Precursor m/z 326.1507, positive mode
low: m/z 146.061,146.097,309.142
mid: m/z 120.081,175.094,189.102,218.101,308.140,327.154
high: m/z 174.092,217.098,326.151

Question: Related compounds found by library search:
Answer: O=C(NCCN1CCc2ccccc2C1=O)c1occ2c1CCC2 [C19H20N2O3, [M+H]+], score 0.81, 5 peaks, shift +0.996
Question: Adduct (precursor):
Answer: [M+H]+
Question: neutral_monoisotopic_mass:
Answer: 325.1426
Question: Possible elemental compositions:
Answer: C18H19N3O3 (+2.4 ppm), C17H24ClNO3 (-3.2 ppm), C11H24FN5OS2 (+8.6 ppm); 39 CHNOPSFCl formulas within 10 ppm
Question: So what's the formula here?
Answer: C18H19N3O3
Question: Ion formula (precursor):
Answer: C18H20N3O3+
Question: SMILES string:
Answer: Cc1ccc(N2CCC(NC(=O)c3cc(C4CC4)on3)C2=O)cc1
Question: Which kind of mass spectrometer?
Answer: Bruker timsTOF Pro 2
Question: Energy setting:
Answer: 20 eV
Question: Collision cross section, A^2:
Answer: 182.8
